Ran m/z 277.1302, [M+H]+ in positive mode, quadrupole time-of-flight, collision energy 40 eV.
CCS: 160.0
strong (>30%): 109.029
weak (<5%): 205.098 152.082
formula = C13H16N4O3
fragments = 109.029 C6H5O2+
smiles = c1occ(C)c1C(=O)N1CCCC(c2nnc(N)o2)C1
